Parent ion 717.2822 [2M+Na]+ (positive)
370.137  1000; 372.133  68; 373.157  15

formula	C18H22FN3OS
rdbe	9
instrument	Bruker timsTOF Pro 2
collision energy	20 eV
ccs	240.3
